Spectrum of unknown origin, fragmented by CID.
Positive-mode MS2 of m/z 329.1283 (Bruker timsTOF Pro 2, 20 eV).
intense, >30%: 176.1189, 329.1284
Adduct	[M+H]+
Formula	C16H17ClN6
Smiles	CN(C)c1ccc(C2CCCN2c2ncc(C#N)cc2Cl)nn1
Name	5-chloro-6-{2-[6-(dimethylamino)pyridazin-3-yl]pyrrolidin-1-yl}pyridine-3-carbonitrile
